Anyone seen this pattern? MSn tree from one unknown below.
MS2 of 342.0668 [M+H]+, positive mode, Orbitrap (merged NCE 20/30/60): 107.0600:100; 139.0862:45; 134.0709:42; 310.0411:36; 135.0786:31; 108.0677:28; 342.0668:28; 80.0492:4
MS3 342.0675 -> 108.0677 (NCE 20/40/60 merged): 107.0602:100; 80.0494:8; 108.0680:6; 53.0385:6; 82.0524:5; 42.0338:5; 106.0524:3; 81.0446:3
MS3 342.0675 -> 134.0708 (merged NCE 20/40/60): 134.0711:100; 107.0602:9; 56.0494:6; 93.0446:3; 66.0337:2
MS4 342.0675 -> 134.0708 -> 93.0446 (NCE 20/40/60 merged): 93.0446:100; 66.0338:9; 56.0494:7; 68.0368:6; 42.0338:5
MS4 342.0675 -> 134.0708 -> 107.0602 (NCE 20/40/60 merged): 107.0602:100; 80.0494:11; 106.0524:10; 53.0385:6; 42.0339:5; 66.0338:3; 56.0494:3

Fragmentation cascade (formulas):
C14H17ClN3O3S+ -(C8H9ClNO3S)-> C6H8N2+
C14H17ClN3O3S+ -(C7H9ClO3S)-> C7H8N3+ -(C2H3N)-> C5H5N2+
C14H17ClN3O3S+ -(C7H9ClO3S)-> C7H8N3+ -(CHN)-> C6H7N2+
Question: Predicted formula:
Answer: C14H16ClN3O3S
Question: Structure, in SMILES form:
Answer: n1ccn(C)c1C1(OC)CN(S(=O)(=O)c2cccc(Cl)c2)C1
